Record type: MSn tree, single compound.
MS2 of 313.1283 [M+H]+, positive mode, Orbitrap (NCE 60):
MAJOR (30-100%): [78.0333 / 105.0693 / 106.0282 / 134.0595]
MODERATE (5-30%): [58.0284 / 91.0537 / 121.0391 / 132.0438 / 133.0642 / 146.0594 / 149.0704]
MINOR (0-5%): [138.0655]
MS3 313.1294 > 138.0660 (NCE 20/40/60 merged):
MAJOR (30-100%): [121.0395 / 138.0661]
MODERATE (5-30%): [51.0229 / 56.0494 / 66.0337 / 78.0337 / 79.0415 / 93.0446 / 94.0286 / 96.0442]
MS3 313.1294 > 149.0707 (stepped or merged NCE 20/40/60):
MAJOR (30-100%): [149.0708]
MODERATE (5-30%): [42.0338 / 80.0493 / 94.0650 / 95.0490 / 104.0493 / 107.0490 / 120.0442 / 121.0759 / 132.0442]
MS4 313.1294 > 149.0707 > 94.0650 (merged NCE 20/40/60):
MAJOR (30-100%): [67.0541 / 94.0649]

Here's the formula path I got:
C16H17N4O3+ -(C8H8N2O2)-> C8H9N2O+ -(C2HNO)-> C6H8N+
1. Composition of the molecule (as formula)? C16H16N4O3
2. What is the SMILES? c1ncccc1C(=O)NN=C(C)c1ccccc1OCC(N)=O
